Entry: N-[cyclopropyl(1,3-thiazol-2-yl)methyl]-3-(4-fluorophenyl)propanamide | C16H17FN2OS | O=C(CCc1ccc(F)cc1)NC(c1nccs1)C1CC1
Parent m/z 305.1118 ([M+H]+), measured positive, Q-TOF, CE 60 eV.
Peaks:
78.0349 (4), 94.0663 (3), 96.0034 (3), 98.0069 (22), 99.0142 (9, C4H5NS+), 103.0551 (4), 104.0510 (3), 105.0583 (6), 109.0456 (9, C7H6F+), 123.0144 (100), 136.0224 (52), 138.0380 (25)
